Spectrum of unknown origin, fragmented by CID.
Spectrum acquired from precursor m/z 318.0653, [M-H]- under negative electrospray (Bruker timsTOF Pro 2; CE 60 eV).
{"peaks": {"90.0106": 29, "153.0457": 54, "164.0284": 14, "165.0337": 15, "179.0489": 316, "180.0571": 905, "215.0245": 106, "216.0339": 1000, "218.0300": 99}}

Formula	C15H14ClN3O3
Smiles	c1(C)cc(Cl)c2ncc(C#N)c(NCC(C)(O)C(=O)O)c2c1
Name	3-[(8-chloro-3-cyano-6-methylquinolin-4-yl)amino]-2-hydroxy-2-methylpropanoic acid
